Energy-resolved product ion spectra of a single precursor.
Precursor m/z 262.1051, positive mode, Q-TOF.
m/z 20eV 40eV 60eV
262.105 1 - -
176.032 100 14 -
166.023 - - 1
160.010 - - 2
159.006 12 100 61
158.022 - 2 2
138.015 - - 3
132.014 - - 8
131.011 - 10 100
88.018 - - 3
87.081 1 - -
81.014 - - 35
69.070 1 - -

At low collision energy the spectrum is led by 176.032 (C7H5F3NO+); at high energy, 131.011 (C6H2F3+) takes over.
1. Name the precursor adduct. [M+H]+
2. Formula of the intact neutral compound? C12H14F3NO2
3. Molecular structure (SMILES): CCC(C)(CO)NC(=O)c1cc(F)c(F)cc1F
